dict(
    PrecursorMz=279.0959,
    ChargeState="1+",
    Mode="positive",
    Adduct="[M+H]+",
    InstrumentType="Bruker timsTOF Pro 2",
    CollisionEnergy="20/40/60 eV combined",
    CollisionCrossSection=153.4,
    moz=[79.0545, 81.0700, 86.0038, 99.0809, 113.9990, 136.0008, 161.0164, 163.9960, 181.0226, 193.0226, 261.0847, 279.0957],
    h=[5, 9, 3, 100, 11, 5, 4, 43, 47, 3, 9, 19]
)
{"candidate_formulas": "C12H17F2O3P (+1.0 ppm), C8H14F4N2O4 (-1.2 ppm), C6H17ClF2N6S (-2.1 ppm), C11H13F3N2O3 (+2.9 ppm), C17H14N2S (+3.1 ppm); 32 CHNOPSFCl formulas within 10 ppm", "formula": "C11H13F3N2O3", "fragments": "261.0847 C11H12F3N2O2+, 193.0226 C6H4F3N2O2+, 181.0226 C5H4F3N2O2+, 163.9960 C5HF3NO2+, 136.0008 C4HF3NO+, 99.0809 C6H11O+, 81.0700 C6H9+, 79.0545 C6H7+", "groups": "amide; trifluoromethyl", "smiles": "CC1(CNC(=O)c2ncoc2C(F)(F)F)CCCO1"}
